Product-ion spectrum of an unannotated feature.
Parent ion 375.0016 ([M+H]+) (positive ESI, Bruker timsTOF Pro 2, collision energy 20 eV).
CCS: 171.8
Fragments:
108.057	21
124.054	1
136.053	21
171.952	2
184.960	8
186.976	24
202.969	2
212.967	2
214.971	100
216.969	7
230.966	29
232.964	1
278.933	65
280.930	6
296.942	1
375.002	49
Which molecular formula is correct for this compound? C13H15BrN2O4S
Structure, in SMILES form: COc1cc(S(=O)(=O)n2nc(C)cc2C)c(OC)cc1Br
